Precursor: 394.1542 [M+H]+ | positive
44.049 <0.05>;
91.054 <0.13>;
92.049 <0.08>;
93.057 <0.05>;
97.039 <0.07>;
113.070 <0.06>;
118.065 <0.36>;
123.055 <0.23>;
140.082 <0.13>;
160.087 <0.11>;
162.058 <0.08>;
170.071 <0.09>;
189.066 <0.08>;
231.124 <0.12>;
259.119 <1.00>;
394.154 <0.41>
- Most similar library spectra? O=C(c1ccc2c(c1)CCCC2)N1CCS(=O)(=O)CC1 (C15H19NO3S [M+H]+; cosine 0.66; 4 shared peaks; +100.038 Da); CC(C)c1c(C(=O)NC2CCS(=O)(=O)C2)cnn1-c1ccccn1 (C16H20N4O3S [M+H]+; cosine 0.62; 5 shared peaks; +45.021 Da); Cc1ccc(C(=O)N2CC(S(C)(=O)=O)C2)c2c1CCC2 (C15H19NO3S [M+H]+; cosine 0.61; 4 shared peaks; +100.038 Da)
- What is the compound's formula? C17H23N5O4S
- Which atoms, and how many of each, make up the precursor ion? C17H24N5O4S+
- Identify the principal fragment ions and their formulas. 259.119 C13H15N4O2+, 123.055 C6H7N2O+, 118.065 C8H8N+
- Top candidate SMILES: CC1N=C(C(=O)NCCN2CCS(=O)(=O)CC2)NN(c2ccccc2)C1=O
- Instrument: Orbitrap ID-X
- CE: merged NCE 20/30/60
